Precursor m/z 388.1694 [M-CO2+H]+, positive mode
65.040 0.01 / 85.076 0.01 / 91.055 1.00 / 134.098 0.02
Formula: C21H25N3O5S
Diagnostic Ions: 91.055 = benzyl/tropylium
Rdbe: 11
Smiles: N1(S(=O)(=O)c2ccccc2)CCN(C(=O)C(C)NC(=O)OCc2ccccc2)CC1
Instrument: Bruker timsTOF Pro 2
Collision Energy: 60 eV
Ccs: 187.5
